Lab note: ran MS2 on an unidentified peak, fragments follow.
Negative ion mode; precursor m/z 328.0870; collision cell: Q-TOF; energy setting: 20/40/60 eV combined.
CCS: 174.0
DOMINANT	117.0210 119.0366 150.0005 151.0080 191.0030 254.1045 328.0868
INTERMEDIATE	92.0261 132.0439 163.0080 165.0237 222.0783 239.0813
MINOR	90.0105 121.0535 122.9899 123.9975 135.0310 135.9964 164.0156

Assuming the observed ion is [M-H]-, M is 328.0870 + 1.0073 = 329.0943 Da.
Accurate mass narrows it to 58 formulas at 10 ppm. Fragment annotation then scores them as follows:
C13H17FN3O4P +0.6 ppm, 100%
C15H15N5O2S -1.1 ppm, 100%
C14H19NO6S +2.9 ppm, 99%
C17H16ClN3O2 +3.6 ppm, 100%
C16H16N3O3P +4.1 ppm, 100%
Explained-intensity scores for C15H15N5O2S and C17H16ClN3O2 are indistinguishable; the molecular formula is C15H15N5O2S (-1.1 ppm, RDBE 11).
Explained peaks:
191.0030 C7H3N4OS-, loss of C8H11NO
165.0237 C6H5N4S-, loss of C9H9NO2
151.0080 C5H3N4S-, loss of C10H11NO2
119.0366 C5H3N4-, loss of C10H11NO2S
117.0210 C5HN4-, loss of C10H13NO2S
Here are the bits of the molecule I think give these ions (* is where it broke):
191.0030 *C(=O)CSc1ncnc2[nH]cnc12
165.0237 *CSc1ncnc2[nH]cnc12
151.0080 *Sc1ncnc2[nH]cnc12
119.0366 *c1ncnc2[nH]cnc12
Output: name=N-(2-methoxy-5-methylphenyl)-2-(9H-purin-6-ylsulfanyl)acetamide; formula=C15H15N5O2S; smiles=c1cc(C)cc(NC(=O)CSc2ncnc3[nH]cnc23)c1OC
